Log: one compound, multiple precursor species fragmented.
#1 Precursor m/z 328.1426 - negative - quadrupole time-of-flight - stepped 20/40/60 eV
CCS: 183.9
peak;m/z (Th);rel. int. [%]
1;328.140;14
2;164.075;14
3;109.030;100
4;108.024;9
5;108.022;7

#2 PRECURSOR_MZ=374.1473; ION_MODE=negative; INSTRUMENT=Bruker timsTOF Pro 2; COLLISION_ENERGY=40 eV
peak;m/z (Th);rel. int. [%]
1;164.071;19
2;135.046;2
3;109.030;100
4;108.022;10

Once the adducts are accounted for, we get 329.1499 from 328.1426 as [M-H]-, 329.1491 from 374.1473 as [M+HCOO]-.
{"formula": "C16H19N5O3", "fragments": "from the [M+HCOO]- precursor, 164.071 C9H10NO2-, 109.030 C6H5O2-, 108.022 C4H2N3O-", "smiles": "O=C(NCc1nnc2n1CCC2)NCC1COc2ccccc2O1", "name": "1-[(2,3-dihydro-1,4-benzodioxin-2-yl)methyl]-3-({5H,6H,7H-pyrrolo[2,1-c][1,2,4]triazol-3-yl}methyl)urea"}
